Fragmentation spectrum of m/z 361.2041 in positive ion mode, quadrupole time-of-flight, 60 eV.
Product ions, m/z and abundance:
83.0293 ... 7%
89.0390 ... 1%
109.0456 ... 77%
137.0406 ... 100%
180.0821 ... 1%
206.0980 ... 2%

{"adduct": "[M+H]+", "neutral_mass": "360.1962", "diagnostic_ions": "109.0456 = fluorobenzyl", "formula": "C19H25FN4O2", "rdbe": "9", "smiles": "Cc1ccc(C(=O)N2CCN(Cc3nc(CC(C)C)no3)CC2)cc1F"}
